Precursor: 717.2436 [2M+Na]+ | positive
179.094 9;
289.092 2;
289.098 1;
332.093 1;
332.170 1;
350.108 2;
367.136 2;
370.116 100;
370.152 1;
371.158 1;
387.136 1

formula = C20H17N3O3
smiles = C1(C(=O)NC)Cc2ccccc2N1C(=O)c1coc(-c2ccccc2)n1
instrument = Bruker timsTOF Pro 2
collision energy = 40 eV
ccs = 236.2
